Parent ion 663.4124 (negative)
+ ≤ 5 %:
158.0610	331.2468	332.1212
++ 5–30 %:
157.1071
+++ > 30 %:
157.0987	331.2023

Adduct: [2M-H]-
Formula: C19H28N2O3
Groups: carboxylic acid; amide; secondary amine; benzene ring; pyrrolidine
Name: 2-({1-[2-(4-butylphenyl)acetyl]-3-methylpyrrolidin-3-yl}amino)acetic acid
Smiles: CCCCc1ccc(CC(=O)N2CCC(C)(NCC(=O)O)C2)cc1
Instrument: Bruker timsTOF Pro 2
Collision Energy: 40 eV
Ccs: 258.8
